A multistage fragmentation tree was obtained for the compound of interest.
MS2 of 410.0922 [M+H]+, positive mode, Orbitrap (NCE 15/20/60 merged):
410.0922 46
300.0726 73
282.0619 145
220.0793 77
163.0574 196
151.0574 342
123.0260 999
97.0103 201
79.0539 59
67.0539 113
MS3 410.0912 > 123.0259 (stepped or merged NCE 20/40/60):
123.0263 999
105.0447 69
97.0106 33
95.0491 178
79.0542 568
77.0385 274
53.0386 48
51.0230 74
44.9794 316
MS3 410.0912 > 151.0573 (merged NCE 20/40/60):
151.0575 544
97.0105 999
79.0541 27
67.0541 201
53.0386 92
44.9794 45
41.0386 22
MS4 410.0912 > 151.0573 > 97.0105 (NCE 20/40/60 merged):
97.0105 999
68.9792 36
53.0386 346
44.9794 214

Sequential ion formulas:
C19H24NO3S3+ -(C12H17NO3S2)-> C7H7S+
C19H24NO3S3+ -(C10H13NO3S2)-> C9H11S+ -(C4H6)-> C5H5S+
Question: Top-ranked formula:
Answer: C19H23NO3S3
Question: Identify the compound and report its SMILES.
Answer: O=C(N1CCC(c2cccs2)S(=O)(=O)CC1)C1(c2cccs2)CCCC1
